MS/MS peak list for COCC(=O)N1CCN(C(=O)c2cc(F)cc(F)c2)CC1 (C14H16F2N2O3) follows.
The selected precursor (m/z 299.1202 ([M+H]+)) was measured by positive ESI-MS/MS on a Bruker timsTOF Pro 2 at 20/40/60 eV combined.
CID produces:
141.015 (1.00)
113.020 (0.53)
299.121 (0.47)
239.100 (0.31)
184.057 (0.07)
210.073 (0.06)
241.115 (0.04)
225.084 (0.04)
227.100 (0.03)
Collision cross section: 169.2
